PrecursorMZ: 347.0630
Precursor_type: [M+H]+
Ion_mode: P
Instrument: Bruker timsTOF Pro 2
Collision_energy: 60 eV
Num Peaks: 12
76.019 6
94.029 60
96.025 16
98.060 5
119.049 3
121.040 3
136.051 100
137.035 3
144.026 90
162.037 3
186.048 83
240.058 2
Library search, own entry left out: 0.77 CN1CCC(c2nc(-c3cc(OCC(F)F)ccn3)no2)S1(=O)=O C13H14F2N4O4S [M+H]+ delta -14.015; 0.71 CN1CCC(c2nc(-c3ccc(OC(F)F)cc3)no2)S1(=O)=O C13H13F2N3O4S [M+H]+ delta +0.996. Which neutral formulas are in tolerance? C15H20ClO3PS (-0.6 ppm), C23H10N2S (-2.2 ppm), C12H12F2N4O4S (+2.9 ppm), C12H9F3N4O5 (+9.3 ppm); 125 CHNOPSFCl formulas within 10 ppm. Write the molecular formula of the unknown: C12H12F2N4O4S. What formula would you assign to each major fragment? 186.048 C7H6F2N3O+; 144.026 C6H4F2NO+; 136.051 C6H6N3O+. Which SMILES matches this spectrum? CN1CCC(c2nc(-c3ccc(OC(F)F)cn3)no2)S1(=O)=O.
